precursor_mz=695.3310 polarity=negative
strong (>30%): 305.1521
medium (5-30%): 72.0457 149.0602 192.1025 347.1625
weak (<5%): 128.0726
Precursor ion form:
[2M-H]-
Candidate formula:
C18H24N2O5
MS2 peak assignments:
347.1625 C18H23N2O5-, 305.1521 C16H21N2O4-, 192.1025 C11H14NO2-, 72.0457 C3H6NO-
Annotated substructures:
carboxylic acid, amide, benzene ring, morpholine
What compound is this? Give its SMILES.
CCc1ccccc1C(=O)N1CCOC(CN(CC(=O)O)C(C)=O)C1
Which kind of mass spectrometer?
Bruker timsTOF Pro 2
CE:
60 eV
CCS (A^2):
256.4
